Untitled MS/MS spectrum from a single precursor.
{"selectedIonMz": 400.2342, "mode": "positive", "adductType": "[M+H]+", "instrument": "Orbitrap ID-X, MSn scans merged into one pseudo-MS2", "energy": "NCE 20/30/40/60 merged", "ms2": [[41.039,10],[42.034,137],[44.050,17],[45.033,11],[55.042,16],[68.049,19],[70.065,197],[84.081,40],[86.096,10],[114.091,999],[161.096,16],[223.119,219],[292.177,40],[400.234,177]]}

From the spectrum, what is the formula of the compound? C21H29N5O3. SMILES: COc1ccc(C2CCCN2C(=O)Nc2cnn(CCN3CCOCC3)c2)cc1.
